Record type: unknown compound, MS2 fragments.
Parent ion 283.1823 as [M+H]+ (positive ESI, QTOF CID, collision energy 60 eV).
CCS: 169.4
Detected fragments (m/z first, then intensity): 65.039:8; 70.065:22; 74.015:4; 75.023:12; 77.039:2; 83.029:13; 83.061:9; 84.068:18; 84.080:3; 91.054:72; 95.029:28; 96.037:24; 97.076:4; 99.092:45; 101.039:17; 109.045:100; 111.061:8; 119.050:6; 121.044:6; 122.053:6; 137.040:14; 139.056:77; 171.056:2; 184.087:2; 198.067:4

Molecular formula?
C15H23FN2O2
Deduced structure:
CC(O)CN1CCN(Cc2cc(CO)ccc2F)CC1
